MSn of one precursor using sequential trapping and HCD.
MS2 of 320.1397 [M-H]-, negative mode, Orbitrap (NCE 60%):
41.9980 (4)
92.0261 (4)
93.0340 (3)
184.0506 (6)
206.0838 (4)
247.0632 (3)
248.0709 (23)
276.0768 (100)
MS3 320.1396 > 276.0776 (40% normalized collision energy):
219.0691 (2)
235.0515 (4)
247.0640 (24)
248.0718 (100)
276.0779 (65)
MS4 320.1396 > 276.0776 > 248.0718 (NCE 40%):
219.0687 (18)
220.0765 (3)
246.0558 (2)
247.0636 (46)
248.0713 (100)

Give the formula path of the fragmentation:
C19H18N3O2- -(C3H8)-> C16H10N3O2- -(N2)-> C16H10NO2-
1. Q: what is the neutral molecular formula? C19H19N3O2
2. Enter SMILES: CC(C)Oc1ccc(C(=O)Nc2cccc(-c3ccn[nH]3)c2)cc1
